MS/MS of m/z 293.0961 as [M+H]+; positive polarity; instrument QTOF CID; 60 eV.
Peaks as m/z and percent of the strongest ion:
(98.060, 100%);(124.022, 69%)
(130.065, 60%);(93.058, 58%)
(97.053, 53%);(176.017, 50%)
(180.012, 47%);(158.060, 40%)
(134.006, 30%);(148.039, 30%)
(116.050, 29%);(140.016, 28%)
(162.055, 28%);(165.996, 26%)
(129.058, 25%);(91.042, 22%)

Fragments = 176.017 C9H6NOS+; 124.022 C6H6NS+; 98.060 C5H8NO+; 97.053 C5H7NO+; 93.058 C6H7N+
Formula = C14H16N2O3S
Groups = amide; methoxy; thioether; benzene ring
Smiles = COc1cc(SC)ccc1NC(=O)c1oc(C)nc1C
